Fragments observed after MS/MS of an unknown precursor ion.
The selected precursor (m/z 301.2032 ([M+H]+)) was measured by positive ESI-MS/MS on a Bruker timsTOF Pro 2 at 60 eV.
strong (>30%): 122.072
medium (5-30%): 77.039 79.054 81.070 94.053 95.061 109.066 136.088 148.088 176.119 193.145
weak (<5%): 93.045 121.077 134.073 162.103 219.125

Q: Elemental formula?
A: C17H24N4O
Q: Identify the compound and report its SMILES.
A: Cc1cc(N2CCC(NC(=O)C3C4CCCC43)CC2)ncn1
